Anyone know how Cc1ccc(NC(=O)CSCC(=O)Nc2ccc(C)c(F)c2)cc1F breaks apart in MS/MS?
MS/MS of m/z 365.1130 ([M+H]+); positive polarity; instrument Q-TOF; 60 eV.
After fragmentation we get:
109.045,94|110.053,57|111.060,39|124.056,26|126.072,35|136.056,20|138.072,999|164.052,25
